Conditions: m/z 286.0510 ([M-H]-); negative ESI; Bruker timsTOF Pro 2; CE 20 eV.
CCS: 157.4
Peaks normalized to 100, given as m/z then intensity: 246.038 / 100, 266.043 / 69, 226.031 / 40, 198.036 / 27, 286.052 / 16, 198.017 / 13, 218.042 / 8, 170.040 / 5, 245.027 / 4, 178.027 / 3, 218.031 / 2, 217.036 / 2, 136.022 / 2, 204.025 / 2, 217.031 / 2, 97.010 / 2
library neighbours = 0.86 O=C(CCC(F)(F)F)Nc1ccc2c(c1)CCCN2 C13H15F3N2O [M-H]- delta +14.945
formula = C13H9F4NO2
fragments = 266.043 C13H7F3NO2-; 246.038 C13H6F2NO2-; 226.031 C13H5FNO2-
groups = amide, benzene ring, furan, trifluoromethyl, aryl fluoride
name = N-[2,2,2-trifluoro-1-(4-fluorophenyl)ethyl]furan-2-carboxamide
smiles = c1ccc(C(=O)NC(c2ccc(F)cc2)C(F)(F)F)o1
